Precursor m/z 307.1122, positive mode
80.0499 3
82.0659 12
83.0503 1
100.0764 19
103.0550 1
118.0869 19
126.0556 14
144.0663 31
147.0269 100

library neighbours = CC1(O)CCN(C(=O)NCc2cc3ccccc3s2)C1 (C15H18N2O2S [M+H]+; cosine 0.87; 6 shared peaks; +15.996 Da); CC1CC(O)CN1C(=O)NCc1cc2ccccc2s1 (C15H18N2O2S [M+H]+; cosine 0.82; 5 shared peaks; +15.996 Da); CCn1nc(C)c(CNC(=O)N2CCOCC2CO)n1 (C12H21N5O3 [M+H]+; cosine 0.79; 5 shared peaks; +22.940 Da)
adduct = [M+H]+
neutral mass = 306.1038
candidate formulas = C15H18N2O3S (+3.6 ppm), C10H18F4N2O2S (+7.9 ppm), C8H21ClFN4O3P (+8.3 ppm); 55 CHNOPSFCl formulas within 10 ppm
formula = C15H18N2O3S
precursor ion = C15H19N2O3S+
fragments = 147.0269 C9H7S+; 144.0663 C6H10NO3+; 126.0556 C6H8NO2+; 118.0869 C5H12NO2+; 100.0764 C5H10NO+; 82.0659 C5H8N+
name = (2S,4S)-N-[(1-benzothiophen-2-yl)methyl]-4-hydroxy-2-(hydroxymethyl)pyrrolidine-1-carboxamide
smiles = O=C(NCc1cc2ccccc2s1)N1CC(O)CC1CO
instrument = Bruker timsTOF Pro 2
collision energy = 40 eV
ccs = 174.7
